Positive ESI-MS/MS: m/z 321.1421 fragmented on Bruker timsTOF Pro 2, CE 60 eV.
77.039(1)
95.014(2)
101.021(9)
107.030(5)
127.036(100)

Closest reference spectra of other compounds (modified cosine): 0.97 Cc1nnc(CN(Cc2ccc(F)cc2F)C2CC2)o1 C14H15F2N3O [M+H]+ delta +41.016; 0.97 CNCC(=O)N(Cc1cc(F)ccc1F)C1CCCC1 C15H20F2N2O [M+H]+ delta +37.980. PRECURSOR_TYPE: [M+H]+. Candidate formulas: C12H16N8O3 (+0.9 ppm), C17H18F2N2O2 (+3.7 ppm), C11H20N4O7 (+5.1 ppm), C13H25N2O3PS (+7.7 ppm); 46 CHNOPSFCl formulas within 10 ppm. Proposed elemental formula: C17H18F2N2O2. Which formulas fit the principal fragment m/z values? 127.036 C7H5F2+. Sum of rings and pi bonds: 9. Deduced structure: O=C(NC1CCN(Cc2ccc(F)c(F)c2)CC1)c1ccco1. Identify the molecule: N-{1-[(3,4-difluorophenyl)methyl]piperidin-4-yl}furan-2-carboxamide.
